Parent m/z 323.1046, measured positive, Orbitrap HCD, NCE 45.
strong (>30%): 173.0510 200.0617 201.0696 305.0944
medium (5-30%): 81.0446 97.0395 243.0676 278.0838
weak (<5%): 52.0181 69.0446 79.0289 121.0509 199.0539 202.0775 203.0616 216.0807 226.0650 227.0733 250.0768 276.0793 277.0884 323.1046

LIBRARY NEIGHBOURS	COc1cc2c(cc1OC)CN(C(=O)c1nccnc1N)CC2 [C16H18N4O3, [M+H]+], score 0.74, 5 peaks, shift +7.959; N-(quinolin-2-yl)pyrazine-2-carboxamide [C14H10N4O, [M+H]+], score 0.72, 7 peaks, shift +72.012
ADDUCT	[M+H]+
CANDIDATE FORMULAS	C9H21Cl2FN4O3 (-0.5 ppm), C16H19O5P (+1.0 ppm), C15H21ClF2OS (+1.1 ppm), C16H11FN6O (-1.6 ppm), C12H22ClF3O2S (-2.5 ppm); 34 CHNOPSFCl formulas within 5 ppm
FORMULA	C16H11FN6O
PRECURSOR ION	C16H12FN6O+
FRAGMENTS	305.0944 C16H10FN6+, 243.0676 C12H8FN4O+, 200.0617 C11H7FN3+, 81.0446 C4H5N2+, 79.0289 C4H3N2+
CLASS	Diazanaphthalenes / Benzodiazines
SMILES	O=C(NNc1nc2cc(F)ccc2n2cccc12)c1cnccn1
